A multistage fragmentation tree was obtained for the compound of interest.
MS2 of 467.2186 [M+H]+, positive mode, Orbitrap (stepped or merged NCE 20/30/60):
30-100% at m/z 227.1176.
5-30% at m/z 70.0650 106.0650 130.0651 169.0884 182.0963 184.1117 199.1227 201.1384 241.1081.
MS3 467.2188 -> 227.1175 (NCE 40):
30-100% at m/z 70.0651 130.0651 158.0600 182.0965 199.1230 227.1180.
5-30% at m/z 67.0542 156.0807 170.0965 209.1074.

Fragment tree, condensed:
C27H27N6O2+ -(C13H12N4O)-> C14H15N2O+
- What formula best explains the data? C27H26N6O2
- SMILES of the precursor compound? O=C(Nc1cccc(Cn2nc3ccccn3c2=O)c1)N1CCCC(c2cc3ccccc3[nH]2)C1
